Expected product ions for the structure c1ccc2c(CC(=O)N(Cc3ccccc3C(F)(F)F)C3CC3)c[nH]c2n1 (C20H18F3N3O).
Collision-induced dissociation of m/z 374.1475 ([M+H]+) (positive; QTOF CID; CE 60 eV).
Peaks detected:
104.0498/71  131.0610/1000  132.0683/315 [C8H8N2+]  159.0424/45 [C8H6F3+]  159.0563/108 [C9H7N2O+]
